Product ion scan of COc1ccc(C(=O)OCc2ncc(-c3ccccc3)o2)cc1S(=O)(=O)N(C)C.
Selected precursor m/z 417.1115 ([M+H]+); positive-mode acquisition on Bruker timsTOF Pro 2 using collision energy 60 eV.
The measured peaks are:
103.055[100.0]
105.034[12.1]
77.039[6.7]
158.061[5.2]
